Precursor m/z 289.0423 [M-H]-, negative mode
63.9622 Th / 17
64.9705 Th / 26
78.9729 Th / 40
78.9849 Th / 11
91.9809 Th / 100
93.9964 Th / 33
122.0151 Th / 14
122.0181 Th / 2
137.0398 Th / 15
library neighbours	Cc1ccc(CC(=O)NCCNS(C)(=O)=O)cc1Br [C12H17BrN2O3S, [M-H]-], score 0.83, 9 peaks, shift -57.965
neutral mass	290.0492
formula	C11H15ClN2O3S
smiles	c1(Cl)ccccc1CC(=O)NCCNS(C)(=O)=O
name	2-(2-chlorophenyl)-N-(2-methanesulfonamidoethyl)acetamide
instrument	Bruker timsTOF Pro 2
collision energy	60 eV
ccs	163.5
